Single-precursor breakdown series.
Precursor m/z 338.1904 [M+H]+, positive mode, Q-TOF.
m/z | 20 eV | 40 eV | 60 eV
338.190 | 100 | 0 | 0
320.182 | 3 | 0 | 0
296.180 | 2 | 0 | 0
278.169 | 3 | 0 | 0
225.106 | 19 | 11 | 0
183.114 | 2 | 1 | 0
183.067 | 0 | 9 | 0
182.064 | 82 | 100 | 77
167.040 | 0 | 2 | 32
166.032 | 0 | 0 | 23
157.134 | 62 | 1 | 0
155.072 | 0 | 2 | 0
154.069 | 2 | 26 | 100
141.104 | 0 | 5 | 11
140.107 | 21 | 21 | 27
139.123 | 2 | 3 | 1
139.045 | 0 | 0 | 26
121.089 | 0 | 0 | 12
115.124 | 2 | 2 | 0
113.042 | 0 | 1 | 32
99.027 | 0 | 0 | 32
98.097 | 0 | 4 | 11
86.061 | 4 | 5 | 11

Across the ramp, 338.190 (C17H28N3O2S+) is the base peak at the low end and 154.069 (C8H12NS+) at the high end.
Top-ranked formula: C17H27N3O2S. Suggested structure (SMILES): n1c(CC(=O)N2CCN(C(C)=O)CC2(C)C)sc(C)c1C(C)C.
